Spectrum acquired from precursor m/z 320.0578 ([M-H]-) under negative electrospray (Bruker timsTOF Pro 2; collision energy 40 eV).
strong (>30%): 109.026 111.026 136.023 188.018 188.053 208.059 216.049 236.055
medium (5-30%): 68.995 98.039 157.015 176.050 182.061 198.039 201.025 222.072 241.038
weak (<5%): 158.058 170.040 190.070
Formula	C13H14F3NO3S
Groups	carboxylic acid, amide, pyrrolidine, thiophene, trifluoromethyl
Smiles	Cc1scc(C(=O)N2CCC(C(=O)O)(C(F)(F)F)C2)c1C
